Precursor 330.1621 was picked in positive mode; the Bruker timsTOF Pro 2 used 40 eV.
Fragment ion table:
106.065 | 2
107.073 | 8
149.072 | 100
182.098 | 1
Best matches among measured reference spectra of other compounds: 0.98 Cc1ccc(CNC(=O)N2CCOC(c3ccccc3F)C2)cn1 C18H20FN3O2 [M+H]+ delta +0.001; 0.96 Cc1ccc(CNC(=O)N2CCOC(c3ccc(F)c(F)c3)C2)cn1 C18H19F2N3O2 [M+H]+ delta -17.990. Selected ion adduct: [M+H]+. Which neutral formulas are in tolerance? C18H20FN3O2 (+2.6 ppm), C13H20F5N3O (+6.6 ppm), C11H17F2N9O (+7.3 ppm), C9H24ClN7O4 (-9.1 ppm); 42 CHNOPSFCl formulas within 10 ppm. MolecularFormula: C18H20FN3O2. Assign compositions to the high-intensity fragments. 107.073 C7H9N+. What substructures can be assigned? urea, benzene ring, pyridine, morpholine, aryl fluoride. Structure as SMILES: Cc1ccc(CNC(=O)N2CCOC(c3cccc(F)c3)C2)cn1.
